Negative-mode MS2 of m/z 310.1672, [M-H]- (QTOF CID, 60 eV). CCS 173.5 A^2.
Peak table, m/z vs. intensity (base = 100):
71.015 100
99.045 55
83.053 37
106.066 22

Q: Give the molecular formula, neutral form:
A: C16H25NO5
Q: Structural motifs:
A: carboxylic acid, alcohol, carbamate, piperidine
Q: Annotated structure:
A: O=C(OC1CCCC1)N1CCCC(O)(C2(C(=O)O)CCC2)C1
